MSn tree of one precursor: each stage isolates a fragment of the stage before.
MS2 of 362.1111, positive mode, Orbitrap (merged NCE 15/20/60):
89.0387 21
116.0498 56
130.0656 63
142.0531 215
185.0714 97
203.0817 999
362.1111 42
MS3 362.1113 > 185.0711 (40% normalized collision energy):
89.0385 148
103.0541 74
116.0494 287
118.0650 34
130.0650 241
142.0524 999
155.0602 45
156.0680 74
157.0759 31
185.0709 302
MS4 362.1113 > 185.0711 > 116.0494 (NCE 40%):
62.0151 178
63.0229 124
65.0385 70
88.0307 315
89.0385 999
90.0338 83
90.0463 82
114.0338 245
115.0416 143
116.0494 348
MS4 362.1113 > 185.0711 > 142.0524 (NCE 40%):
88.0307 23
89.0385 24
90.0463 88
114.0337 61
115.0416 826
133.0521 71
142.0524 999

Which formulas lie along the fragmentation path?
C18H15F3N3O2+ -(C7H6F3NO)-> C11H9N2O+ -(C2H3O)-> C9H6N2+
Q: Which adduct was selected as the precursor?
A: [M+H]+
Q: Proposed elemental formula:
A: C18H14F3N3O2
Q: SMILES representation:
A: Cc1cc(C(=O)Nc2ccc(OC(F)F)c(F)c2)nn1-c1ccccc1
